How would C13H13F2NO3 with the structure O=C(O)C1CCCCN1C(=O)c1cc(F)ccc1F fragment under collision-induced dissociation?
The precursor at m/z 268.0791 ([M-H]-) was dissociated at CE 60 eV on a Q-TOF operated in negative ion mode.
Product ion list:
mass/charge	I(rel)	Annotation
72.000	2.4	C6-
73.008	24.5	C6H-
93.014	100.0	C6H2F-
113.021	15.8	C6H3F2-
Collision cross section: 158.1
